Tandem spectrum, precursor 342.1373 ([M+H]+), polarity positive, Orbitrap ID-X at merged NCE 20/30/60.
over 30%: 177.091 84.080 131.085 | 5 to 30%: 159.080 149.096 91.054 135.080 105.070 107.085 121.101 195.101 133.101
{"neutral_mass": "341.1297", "formula": "C16H23NO5S", "smiles": "C1OCCC1N(C)S(=O)(=O)c1c(C)cc(C)c(CC(=O)O)c1C"}
